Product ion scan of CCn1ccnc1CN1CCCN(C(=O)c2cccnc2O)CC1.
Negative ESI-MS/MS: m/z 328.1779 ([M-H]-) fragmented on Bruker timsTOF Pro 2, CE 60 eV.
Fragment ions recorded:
TALL: 94.030 [C5H4NO-]
MEDIUM: 107.038 108.045 [C6H6NO-] 120.046 [C7H6NO-] 93.022 91.029 [C5H3N2-] 95.061 [C5H7N2-] 67.031 [C3H3N2-] 92.015 [C5H2NO-] 136.038 185.073 [C11H9N2O-]
SHORT: 163.050 [C8H7N2O2-] 149.039 107.040 [C6H5NO-]
Collision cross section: 176.5
